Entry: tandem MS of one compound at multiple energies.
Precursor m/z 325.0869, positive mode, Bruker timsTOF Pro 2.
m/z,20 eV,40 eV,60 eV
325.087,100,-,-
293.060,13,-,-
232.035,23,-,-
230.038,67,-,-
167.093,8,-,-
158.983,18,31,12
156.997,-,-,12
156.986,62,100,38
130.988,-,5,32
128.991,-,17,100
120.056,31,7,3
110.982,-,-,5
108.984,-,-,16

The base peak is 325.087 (C14H15ClFN4O2+) when the collision energy is low and 128.991 (C6H3ClF+) when it is high.
1. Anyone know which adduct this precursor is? [M+H]+
2. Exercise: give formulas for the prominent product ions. 293.060 C13H11ClFN4O+, 230.038 C10H10ClFNO2+, 156.986 C7H3ClFO+, 128.991 C6H3ClF+, 120.056 C6H6N3+, 108.984 C6H2Cl+
3. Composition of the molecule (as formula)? C14H14ClFN4O2
4. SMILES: COC1CC(c2ncn[nH]2)N(C(=O)c2ccc(F)c(Cl)c2)C1
5. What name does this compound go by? 5-[(2S,4R)-1-(3-chloro-4-fluorobenzoyl)-4-methoxypyrrolidin-2-yl]-1H-1,2,4-triazole
